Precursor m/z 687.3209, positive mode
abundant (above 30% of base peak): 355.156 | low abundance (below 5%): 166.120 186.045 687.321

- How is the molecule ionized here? [2M+Na]+
- Give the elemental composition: C14H22F2N4O3
- What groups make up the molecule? alcohol; urea; pyrazole
- Proposed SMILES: c1(OC(F)F)cc(NC(=O)NCC2(O)CCCCCC2)nn1C
- Instrument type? Bruker timsTOF Pro 2
- Energy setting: 20/40/60 eV combined
- Collision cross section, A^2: 268.6
